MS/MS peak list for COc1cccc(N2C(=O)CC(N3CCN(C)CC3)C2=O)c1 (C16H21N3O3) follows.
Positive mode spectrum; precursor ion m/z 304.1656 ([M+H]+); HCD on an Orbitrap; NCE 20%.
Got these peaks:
1) mz:101.107 int:20
2) mz:127.122 int:5
3) mz:165.055 int:21
4) mz:204.065 int:8
5) mz:262.119 int:15
6) mz:304.165 int:100
